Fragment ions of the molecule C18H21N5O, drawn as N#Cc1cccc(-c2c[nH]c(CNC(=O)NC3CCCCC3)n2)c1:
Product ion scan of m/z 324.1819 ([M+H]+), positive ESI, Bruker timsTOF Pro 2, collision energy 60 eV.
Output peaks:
m/e:
182.0722, 165.0456, 155.0613, 153.0461, 142.0536, 141.0459, 129.0459, 128.0505, 115.0424, 101.0394
Abund:
92, 2, 34, 3, 28, 2, 34, 100, 3, 5
ann:
C11H8N3+, C11H5N2+, C10H7N2+, C10H5N2+, C9H6N2+, C9H5N2+, -, C9H6N+, -, -
